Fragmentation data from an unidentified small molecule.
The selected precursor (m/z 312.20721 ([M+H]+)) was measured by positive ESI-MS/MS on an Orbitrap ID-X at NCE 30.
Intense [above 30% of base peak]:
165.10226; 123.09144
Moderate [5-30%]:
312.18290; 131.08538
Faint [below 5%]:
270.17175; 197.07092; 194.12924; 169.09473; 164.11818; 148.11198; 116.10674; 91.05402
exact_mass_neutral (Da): 311.1998. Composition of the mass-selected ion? C19H26N3O+. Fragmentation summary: 165.10226 C9H13N2O+; 131.08538 C10H11+; 123.09144 C7H11N2+. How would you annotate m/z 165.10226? C9H13N2O+. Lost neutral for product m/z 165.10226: C10H13N. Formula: C19H25N3O. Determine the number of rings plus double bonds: 9. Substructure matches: amide; benzene ring; pyrazole. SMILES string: Cc1n[nH]c(C)c1C(C)CC(=O)N1CC(C)C1c1ccccc1.
